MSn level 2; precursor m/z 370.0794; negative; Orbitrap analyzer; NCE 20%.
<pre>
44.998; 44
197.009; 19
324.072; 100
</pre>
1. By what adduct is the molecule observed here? [M+HCOO]-
2. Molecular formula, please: C12H15ClF3N3O2
3. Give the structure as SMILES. Cc1c(Cl)c(C(F)(F)F)nn1CC(=O)NCC1CCCO1
